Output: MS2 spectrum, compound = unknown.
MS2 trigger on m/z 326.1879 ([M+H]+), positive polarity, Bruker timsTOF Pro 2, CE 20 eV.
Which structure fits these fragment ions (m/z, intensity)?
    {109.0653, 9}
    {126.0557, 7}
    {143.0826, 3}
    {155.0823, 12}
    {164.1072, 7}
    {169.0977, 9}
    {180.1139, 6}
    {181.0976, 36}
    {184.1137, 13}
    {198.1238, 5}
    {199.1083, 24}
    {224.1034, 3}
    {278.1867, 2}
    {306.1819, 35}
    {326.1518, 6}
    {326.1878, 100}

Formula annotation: C16H24FN3O3. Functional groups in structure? amide, lactam. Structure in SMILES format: CNC(=O)C1CC(=O)N(C2CN(C(=O)C3(F)CCCCC3)C2)C1.
